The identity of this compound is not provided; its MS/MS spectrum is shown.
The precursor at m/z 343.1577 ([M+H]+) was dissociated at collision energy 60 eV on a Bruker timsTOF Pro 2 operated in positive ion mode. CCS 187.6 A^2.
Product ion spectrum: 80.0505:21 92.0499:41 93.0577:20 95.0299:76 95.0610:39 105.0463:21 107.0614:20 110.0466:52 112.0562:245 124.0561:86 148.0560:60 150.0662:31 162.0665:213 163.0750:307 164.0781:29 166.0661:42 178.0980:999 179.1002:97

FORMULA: C18H19FN4O2
SMILES: CCc1nn(CCC(=O)Nc2ccc(F)cc2)c(=O)c(C#N)c1CC
